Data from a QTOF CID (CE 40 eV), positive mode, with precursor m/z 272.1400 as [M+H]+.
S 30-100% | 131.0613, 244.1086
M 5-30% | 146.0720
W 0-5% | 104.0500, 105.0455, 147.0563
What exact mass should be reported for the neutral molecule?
271.1321
What's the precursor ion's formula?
C15H18N3O2+
Which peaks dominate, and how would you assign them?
244.1086 C13H14N3O2+; 146.0720 C8H8N3+; 131.0613 C8H7N2+
Fragment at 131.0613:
C8H7N2+
Annotated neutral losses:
C2H4 (ethylene) to 244.1086
Formula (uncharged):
C15H17N3O2
Calc. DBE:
9
Please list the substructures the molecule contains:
pyridine
Structure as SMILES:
c1cc(C2(c3noc(C4CCCO4)n3)CCC2)ccn1
